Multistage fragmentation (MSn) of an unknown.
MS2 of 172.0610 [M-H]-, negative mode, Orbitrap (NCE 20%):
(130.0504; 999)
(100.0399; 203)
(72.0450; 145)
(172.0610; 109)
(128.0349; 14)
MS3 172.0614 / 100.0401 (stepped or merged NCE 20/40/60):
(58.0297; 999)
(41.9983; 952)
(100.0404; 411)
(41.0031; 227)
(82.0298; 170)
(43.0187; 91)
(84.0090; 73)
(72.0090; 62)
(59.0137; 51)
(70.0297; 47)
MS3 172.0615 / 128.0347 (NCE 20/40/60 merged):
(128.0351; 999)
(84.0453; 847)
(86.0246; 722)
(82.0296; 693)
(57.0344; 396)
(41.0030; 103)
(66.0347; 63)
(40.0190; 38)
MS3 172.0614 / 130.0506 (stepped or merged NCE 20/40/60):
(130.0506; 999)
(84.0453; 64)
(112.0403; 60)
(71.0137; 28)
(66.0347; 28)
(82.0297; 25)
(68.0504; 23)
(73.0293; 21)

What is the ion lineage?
C7H10NO4-, minus C3H4O2 gives C4H6NO2-
C7H10NO4-, minus C2H4O gives C5H6NO3-
C7H10NO4-, minus C2H2O gives C5H8NO3-
State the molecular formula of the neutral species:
C7H11NO4
Chemical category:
Organic acids and derivatives > Carboxylic acids and derivatives > Amino acids, peptides, and analogues
Please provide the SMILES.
CC(=O)N1CC(O)CC1C(=O)O
What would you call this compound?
Oxaceprol
